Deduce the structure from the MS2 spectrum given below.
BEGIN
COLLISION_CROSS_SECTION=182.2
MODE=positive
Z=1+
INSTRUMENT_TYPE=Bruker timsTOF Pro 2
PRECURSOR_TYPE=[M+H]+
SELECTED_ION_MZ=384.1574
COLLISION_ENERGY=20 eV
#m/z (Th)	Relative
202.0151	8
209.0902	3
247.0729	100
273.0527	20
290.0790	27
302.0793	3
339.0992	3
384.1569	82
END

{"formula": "C15H24F3N3O3S", "smiles": "CN(C)S(=O)(=O)C1CN(C(=O)NCC2=CCCCC2)CC1C(F)(F)F"}
